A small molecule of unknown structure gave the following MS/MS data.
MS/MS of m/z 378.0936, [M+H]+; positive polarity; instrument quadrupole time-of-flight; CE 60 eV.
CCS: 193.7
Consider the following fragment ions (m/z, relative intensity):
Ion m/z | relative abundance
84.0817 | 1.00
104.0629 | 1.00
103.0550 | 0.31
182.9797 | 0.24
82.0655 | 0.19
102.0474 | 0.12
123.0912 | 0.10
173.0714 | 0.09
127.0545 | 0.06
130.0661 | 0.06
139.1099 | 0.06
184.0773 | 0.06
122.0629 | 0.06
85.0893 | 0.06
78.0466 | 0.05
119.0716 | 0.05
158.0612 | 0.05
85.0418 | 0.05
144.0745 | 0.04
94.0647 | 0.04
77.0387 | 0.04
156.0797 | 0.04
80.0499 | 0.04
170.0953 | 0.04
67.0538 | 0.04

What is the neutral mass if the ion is [M+H]+? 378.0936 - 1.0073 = 377.0863 Da.
Elemental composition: C16H20BrN5O, +3.2 ppm, RDBE 9.
Key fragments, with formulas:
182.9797 C8H8Br+, loss of C8H13N5O
104.0629 C8H8+, loss of C8H13BrN5O
103.0550 C8H7+, loss of C8H14BrN5O
84.0817 C5H10N+, loss of C11H11BrN4O; tetrahydropyridinium (piperidine type)
82.0655 C5H8N+, loss of C11H13BrN4O
The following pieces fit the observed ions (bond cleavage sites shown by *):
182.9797 *C(C)c1ccccc1Br
104.0629 *c1ccccc1C(*)C
103.0550 *c1ccccc1C(*)C
84.0817 *C1CCNCC1
Verdict: N-[1-(2-bromophenyl)ethyl]-1-(piperidin-4-yl)-1H-1,2,3-triazole-4-carboxamide, formula C16H20BrN5O, SMILES CC(NC(=O)c1cn(C2CCNCC2)nn1)c1ccccc1Br.
